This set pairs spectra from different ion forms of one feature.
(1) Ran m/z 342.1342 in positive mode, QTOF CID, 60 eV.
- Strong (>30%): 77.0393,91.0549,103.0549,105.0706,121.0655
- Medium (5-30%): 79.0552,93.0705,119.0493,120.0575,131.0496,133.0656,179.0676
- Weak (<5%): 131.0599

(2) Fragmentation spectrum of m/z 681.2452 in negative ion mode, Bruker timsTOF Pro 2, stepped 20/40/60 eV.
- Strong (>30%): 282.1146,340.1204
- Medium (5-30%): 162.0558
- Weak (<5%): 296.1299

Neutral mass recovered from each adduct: 341.1269 from 342.1342 as [M+H]+, 341.1262 from 681.2452 as [2M-H]-.
FORMULA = C19H19NO5
FRAGMENTS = from the [M+H]+ precursor, 121.0655 C8H9O+; 105.0706 C8H9+; 103.0549 C8H7+; 91.0549 C7H7+; 77.0393 C6H5+
SMILES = O=C(O)COc1ccc(CCNC(=O)C2Cc3ccccc3O2)cc1
